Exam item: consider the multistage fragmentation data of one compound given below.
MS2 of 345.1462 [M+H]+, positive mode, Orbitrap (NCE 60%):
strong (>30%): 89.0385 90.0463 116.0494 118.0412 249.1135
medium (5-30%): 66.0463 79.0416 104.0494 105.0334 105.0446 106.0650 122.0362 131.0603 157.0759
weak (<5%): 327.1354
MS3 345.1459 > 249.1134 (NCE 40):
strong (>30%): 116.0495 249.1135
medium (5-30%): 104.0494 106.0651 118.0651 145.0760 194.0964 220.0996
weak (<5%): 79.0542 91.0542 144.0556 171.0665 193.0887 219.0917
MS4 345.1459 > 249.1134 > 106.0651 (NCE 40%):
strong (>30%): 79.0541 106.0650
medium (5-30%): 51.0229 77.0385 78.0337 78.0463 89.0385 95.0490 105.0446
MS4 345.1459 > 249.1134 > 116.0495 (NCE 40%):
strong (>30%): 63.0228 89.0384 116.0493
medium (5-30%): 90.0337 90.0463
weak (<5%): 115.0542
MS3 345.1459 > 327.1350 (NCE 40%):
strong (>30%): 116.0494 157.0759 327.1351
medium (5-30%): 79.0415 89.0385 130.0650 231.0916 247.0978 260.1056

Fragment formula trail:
C19H17N6O+ -(C4H4N2O)-> C15H13N4+ -(C8H5N3)-> C7H8N+
C19H17N6O+ -(C4H4N2O)-> C15H13N4+ -(C7H7N3)-> C8H6N+
C19H17N6O+ -(H2O)-> C19H15N6+
formula	C19H16N6O
smiles	O=C(Nc1cc(-c2ccncc2)[nH]n1)c1ccc(Cn2cccn2)cc1
